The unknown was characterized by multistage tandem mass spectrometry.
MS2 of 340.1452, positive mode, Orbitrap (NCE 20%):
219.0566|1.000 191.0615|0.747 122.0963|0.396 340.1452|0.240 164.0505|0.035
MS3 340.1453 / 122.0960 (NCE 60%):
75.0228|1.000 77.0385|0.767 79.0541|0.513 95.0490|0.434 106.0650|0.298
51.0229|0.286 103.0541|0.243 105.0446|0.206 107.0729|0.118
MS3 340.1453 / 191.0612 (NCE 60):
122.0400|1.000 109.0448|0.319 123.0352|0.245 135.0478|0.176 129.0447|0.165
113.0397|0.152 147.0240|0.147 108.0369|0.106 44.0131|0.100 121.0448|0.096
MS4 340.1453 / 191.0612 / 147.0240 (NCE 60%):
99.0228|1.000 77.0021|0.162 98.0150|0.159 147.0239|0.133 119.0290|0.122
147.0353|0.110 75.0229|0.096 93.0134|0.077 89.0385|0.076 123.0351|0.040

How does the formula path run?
C19H19FN3O2+, minus C11H7FN2O2 gives C8H12N+
C19H19FN3O2+, minus C9H11NO gives C10H8FN2O+, minus CH4N2 gives C9H4FO+
1. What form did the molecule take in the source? [M+H]+
2. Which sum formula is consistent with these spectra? C19H18FN3O2
3. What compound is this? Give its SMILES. Cc1ccc(C)c(NC(=O)Cn2[nH]c(-c3ccc(F)cc3)cc2=O)c1
4. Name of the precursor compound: N-(2,5-DIMETHYLPHENYL)-2-[3-(4-FLUOROPHENYL)-5-OXO-2,5-DIHYDRO-1H-PYRAZOL-1-YL]ACETAMIDE
